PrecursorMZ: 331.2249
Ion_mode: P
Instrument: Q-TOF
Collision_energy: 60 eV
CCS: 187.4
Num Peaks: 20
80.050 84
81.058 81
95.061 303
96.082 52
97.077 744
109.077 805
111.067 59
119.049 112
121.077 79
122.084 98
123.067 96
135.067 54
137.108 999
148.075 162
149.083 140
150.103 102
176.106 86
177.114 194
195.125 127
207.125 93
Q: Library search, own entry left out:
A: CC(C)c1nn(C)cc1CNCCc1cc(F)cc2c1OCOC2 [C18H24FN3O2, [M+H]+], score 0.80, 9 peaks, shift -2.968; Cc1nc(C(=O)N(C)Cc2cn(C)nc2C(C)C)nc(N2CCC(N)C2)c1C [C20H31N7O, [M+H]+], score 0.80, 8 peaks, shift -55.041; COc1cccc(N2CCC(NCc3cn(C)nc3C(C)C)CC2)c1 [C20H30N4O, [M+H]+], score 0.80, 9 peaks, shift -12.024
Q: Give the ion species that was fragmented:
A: [M+H]+
Q: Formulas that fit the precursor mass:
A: C17H26N6O (+2.5 ppm), C11H28F2N6O3 (-4.5 ppm), C21H30O3 (-5.7 ppm), C12H26F4N6 (+6.4 ppm), C16H30N2O5 (+6.5 ppm); 17 CHNOPSFCl formulas within 10 ppm
Q: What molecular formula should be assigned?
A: C17H26N6O
Q: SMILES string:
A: CC(C)c1nn(C)cc1CNc1cc(N2CCCC2CO)ncn1
